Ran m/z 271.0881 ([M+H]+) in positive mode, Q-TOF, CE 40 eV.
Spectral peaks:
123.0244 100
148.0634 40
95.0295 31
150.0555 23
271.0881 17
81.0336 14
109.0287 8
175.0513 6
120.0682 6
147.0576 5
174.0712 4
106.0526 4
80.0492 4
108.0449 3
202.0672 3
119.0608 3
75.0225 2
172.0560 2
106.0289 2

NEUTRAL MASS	270.0805
PRECURSOR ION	C15H12FN2O2+
FORMULA	C15H11FN2O2
RDBE	11
SMILES	Cc1nc2ccc(NC(=O)c3ccc(F)cc3)cc2o1
